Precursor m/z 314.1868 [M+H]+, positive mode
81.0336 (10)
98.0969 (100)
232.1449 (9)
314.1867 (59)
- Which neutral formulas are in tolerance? C18H23N3O2 (+1.6 ppm), C12H25F2N3O4 (-5.7 ppm), C13H21F2N7 (-10.0 ppm); 26 CHNOPSFCl formulas within 10 ppm
- Give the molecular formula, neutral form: C18H23N3O2
- Composition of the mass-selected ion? C18H24N3O2+
- Inferred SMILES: CC1CCN(CC(=O)N(Cc2cccnc2)Cc2ccco2)C1
- Instrument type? Bruker timsTOF Pro 2
- Which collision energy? 20 eV
- Collision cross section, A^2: 177.5
